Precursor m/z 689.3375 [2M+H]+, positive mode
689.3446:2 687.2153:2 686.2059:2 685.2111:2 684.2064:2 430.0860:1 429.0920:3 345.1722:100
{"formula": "C18H21FN4O2", "instrument": "Bruker timsTOF Pro 2", "collision_energy": "20 eV", "ccs": "240.3"}
